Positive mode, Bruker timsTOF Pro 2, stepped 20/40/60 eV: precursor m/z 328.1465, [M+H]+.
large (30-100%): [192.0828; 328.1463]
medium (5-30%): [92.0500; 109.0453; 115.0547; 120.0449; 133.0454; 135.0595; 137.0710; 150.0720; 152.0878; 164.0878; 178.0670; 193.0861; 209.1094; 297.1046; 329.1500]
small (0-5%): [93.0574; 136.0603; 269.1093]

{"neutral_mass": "327.1383", "precursor_ion": "C18H19FN3O2+", "fragments": "297.1046 C17H14FN2O2+; 209.1094 C11H14FN2O+; 192.0828 C11H11FNO+; 152.0878 C9H11FN+; 135.0595 C9H8F+; 133.0454 C9H6F+; 120.0449 C7H6NO+; 115.0547 C9H7+", "neutral_losses": "CH5N (methylamine) to 297.1046", "diagnostic_ions": "109.0453 = fluorobenzyl", "formula": "C18H18FN3O2", "rdbe": "11", "groups": "amide; lactam; benzene ring; pyridine; aryl fluoride", "smiles": "CN1C(=O)CC(NC(=O)Cc2cccnc2)C1c1ccc(F)cc1"}
